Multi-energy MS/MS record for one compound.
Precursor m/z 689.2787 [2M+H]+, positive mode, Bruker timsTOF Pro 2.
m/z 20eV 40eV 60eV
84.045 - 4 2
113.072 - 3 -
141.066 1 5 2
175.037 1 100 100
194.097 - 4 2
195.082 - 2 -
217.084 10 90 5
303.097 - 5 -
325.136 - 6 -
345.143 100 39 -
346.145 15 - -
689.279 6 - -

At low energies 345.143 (C16H20F3N2O3+) dominates the spectrum; 175.037 (C8H6F3O+) does so at high energies.
1. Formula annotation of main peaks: 345.143 C16H20F3N2O3+; 217.084 C11H12F3O+; 175.037 C8H6F3O+
2. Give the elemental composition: C16H19F3N2O3
3. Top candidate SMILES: CC(C)Oc1ccc(CNC(=O)C2CCC(=O)N2)c(C(F)(F)F)c1
4. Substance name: 5-oxo-N-{[4-(propan-2-yloxy)-2-(trifluoromethyl)phenyl]methyl}pyrrolidine-2-carboxamide
